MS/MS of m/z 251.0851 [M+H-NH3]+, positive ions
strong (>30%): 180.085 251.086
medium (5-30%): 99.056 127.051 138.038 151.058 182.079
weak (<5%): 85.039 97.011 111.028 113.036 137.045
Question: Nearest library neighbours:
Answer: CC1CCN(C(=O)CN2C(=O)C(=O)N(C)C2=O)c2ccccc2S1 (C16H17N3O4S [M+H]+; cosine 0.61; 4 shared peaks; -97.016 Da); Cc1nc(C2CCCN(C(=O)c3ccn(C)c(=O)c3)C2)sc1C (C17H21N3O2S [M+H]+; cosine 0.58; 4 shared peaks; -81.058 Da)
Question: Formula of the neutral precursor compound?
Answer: C12H17N3O2S
Question: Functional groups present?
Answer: amide, imide, tertiary amine, urea, pyrrolidine, thiophene
Question: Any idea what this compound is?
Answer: {2-[2-methyl-4-(thiophen-3-yl)pyrrolidin-1-yl]acetyl}urea
Question: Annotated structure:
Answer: CC1CC(c2ccsc2)CN1CC(=O)NC(N)=O
Question: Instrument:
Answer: Bruker timsTOF Pro 2
Question: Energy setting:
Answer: 20 eV
Question: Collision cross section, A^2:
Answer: 154.4
